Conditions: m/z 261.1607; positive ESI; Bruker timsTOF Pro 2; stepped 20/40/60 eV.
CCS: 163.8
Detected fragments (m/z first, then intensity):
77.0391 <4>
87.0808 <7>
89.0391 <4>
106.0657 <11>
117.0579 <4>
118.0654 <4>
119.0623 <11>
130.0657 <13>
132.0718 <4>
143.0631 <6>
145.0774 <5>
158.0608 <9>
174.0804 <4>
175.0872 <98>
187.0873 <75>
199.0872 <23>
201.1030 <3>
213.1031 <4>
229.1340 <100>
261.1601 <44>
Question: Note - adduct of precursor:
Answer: [M+H]+
Question: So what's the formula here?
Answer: C15H20N2O2
Question: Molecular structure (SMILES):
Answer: c1oc(-c2cccc(NC(CC)COC)c2)nc1C
